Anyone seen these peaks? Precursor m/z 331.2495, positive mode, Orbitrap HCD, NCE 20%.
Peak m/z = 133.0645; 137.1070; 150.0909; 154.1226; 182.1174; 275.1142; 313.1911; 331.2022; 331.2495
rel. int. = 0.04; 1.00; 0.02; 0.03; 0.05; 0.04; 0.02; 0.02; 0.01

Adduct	[M+H]+
Neutral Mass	330.2420
Candidate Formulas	C19H30N4O (+0.8 ppm), C19H38S2 (+2.2 ppm), C17H35N2O2P (-4.2 ppm), C18H35ClN2O (-4.7 ppm), C18H34O5 (+4.8 ppm); 8 CHNOPSFCl formulas within 5 ppm
Formula	C19H30N4O
Fragments	137.1070 C8H13N2+; 133.0645 C9H9O+
